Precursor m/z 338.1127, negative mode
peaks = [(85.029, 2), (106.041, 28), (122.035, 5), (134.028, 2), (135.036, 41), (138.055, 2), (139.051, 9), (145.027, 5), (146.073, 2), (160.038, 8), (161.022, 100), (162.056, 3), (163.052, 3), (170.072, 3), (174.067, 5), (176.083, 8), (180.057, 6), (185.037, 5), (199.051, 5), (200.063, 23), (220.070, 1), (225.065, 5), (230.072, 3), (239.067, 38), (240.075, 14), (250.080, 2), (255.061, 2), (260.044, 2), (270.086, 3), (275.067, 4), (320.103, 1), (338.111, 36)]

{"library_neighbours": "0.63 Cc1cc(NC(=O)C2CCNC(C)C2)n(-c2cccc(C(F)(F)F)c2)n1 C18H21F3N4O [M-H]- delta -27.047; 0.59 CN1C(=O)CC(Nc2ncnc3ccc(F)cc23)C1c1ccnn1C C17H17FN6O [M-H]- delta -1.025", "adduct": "[M-H]-", "candidate_formulas": "C16H16F3N3O2 (+1.5 ppm), C16H19F2N3OS (-5.1 ppm), C14H24ClFNO3P (+9.8 ppm), C14H24F2NO2PS (-9.9 ppm); 64 CHNOPSFCl formulas within 10 ppm", "formula": "C16H16F3N3O2", "smiles": "Cc1cc(NC(=O)C2CCOC2)n(-c2ccccc2C(F)(F)F)n1", "instrument": "Bruker timsTOF Pro 2", "collision_energy": "40 eV", "ccs": "175.2"}
